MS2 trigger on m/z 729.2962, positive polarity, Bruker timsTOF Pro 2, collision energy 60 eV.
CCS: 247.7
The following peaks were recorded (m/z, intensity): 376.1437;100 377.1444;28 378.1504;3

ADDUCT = [2M+Na]+
NEUTRAL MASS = 353.1540
FORMULA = C20H20FN3O2
FRAGMENTS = 376.1437 C20H20FN3NaO2+
